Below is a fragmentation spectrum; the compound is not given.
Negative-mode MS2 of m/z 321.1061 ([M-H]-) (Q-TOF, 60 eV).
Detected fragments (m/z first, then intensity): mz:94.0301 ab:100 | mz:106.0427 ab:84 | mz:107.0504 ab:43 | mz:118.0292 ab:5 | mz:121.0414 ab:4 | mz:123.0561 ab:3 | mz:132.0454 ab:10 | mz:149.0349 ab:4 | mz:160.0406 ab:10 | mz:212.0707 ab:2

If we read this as [M-H]-, the neutral should be 321.1061 + 1.0073 = 322.1134 Da.
Accurate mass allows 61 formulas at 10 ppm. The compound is C16H16F2N2O3 (+1.5 ppm, 9 rings plus double bonds).
Key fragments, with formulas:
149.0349 C7H5N2O2-, loss of C9H10F2O
132.0454 C8H6NO-, loss of C8H9F2NO2
123.0561 C6H7N2O-, loss of C10H8F2O2
118.0292 C7H4NO-, loss of C9H11F2NO2
107.0504 C7H7O-, loss of C9H8F2N2O2
106.0427 C7H6O-, loss of C9H9F2N2O2
94.0301 C5H4NO-, loss of C11H11F2NO2
Annotated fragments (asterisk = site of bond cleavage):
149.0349 *Oc1cccc(CNC(*)=O)n1
132.0454 *NC(=O)c1ccc(C)c(*)c1
123.0561 *NCc1cccc(O*)n1
118.0292 *COc1cccc(C*)n1
The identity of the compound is Cc1ccc(C(=O)NCc2cccc(OCC(F)F)n2)cc1O, formula C16H16F2N2O3.
